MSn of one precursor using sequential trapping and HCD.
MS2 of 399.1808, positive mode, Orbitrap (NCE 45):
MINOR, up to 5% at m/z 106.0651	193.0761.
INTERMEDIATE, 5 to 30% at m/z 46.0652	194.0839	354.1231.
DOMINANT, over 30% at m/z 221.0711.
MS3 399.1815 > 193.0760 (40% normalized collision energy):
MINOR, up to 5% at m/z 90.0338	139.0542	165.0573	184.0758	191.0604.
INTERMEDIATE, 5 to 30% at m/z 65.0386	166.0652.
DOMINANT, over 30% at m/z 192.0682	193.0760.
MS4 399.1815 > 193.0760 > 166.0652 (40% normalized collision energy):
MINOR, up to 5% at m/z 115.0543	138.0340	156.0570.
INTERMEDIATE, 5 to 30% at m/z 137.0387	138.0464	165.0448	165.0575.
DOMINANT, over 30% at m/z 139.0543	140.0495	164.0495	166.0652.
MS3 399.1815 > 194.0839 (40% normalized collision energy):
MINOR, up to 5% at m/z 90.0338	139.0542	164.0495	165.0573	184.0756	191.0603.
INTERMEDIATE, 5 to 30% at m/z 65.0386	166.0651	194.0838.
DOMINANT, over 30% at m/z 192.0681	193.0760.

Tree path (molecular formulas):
C24H23N4O2+ -(C11H14N2O2)-> C13H9N2+ -(CHN)-> C12H8N+
C24H23N4O2+ -(C11H13N2O2)-> C13H10N2+
{"adduct": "[M+H]+", "formula": "C24H22N4O2", "smiles": "CN(C)C(=O)Cc1ccc(NC(=O)c2ccc(-n3cnc4ccccc43)cc2)cc1"}
